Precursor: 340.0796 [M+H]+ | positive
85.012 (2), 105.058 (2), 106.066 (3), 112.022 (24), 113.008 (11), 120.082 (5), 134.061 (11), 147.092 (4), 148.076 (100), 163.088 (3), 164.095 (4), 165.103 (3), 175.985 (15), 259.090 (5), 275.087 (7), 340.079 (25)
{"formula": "C14H17N3O3S2", "smiles": "CN(C)c1ccc(C(=O)NCc2ccc(S(N)(=O)=O)s2)cc1", "instrument": "Bruker timsTOF Pro 2", "collision_energy": "stepped 20/40/60 eV", "ccs": "186.3"}
